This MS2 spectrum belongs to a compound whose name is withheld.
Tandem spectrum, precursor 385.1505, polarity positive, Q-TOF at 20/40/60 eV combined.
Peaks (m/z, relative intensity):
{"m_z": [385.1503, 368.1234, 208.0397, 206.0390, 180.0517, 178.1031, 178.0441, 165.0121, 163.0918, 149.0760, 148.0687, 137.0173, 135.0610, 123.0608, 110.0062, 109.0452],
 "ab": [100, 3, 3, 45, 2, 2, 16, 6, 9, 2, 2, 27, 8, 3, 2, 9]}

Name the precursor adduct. [M+H]+. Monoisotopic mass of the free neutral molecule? 384.1420. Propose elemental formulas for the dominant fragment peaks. 208.0397 C8H8N4OS+; 206.0390 C9H8N3OS+; 163.0918 C11H12F+; 135.0610 C9H8F+; 109.0452 C7H6F+. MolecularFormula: C20H21FN4OS. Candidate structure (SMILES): Cc1nc(N)c2c(C)c(C(=O)N3CCC(C)(c4cccc(F)c4)C3)sc2n1.
